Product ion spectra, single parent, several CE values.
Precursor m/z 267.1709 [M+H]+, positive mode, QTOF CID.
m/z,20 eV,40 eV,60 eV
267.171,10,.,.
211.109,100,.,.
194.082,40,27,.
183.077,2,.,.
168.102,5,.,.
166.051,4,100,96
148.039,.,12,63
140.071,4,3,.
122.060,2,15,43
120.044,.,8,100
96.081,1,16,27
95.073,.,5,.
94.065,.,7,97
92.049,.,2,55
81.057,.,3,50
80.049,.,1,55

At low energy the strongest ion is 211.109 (C10H15N2O3+), but at high energy 120.044 (C7H6NO+) outgrows it.
Major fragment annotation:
211.109 C10H15N2O3+, 194.082 C10H12NO3+, 166.051 C8H8NO3+, 148.039 C8H6NO2+, 122.060 C7H8NO+, 120.044 C7H6NO+, 96.081 C6H10N+, 94.065 C6H8N+
Provide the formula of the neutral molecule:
C14H22N2O3
Annotated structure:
CCOC(=O)c1c(C)[nH]c(C(=O)NC(C)(C)C)c1C
